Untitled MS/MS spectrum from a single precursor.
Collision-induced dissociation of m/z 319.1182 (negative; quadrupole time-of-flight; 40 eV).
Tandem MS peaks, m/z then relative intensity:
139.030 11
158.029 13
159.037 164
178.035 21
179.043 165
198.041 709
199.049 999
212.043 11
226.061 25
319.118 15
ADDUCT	[M-H]-
FORMULA	C16H15F3N4
SMILES	CN(Cc1ccncc1)Cc1nc2cc(C(F)(F)F)ccc2[nH]1
NAME	methyl[(pyridin-4-yl)methyl]{[5-(trifluoromethyl)-1H-1,3-benzodiazol-2-yl]methyl}amine
